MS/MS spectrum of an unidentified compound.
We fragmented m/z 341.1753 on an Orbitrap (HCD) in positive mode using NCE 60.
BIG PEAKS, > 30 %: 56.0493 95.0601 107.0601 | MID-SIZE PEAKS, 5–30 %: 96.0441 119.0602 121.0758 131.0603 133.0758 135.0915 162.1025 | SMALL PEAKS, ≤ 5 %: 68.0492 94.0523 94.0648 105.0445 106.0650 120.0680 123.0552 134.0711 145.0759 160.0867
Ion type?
[M+H]+
Neutral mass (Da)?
340.1688
Proposed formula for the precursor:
C22H21N4+
Dominant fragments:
162.1025 C9H12N3+, 135.0915 C8H11N2+, 133.0758 C8H9N2+, 121.0758 C7H9N2+, 119.0602 C7H7N2+, 107.0601 C6H7N2+, 95.0601 C5H7N2+, 56.0493 C3H6N+
What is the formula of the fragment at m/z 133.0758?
C8H9N2+
Name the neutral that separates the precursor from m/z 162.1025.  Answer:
C13H9N
State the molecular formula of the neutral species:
C22H20N4
Calculate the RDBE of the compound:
15
functional_groups:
aniline nitrogen; benzene ring; pyridine; piperazine
Structure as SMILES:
c1ccc(N2CCN(N=C3c4ccccc4-c4ccccc43)CC2)nc1
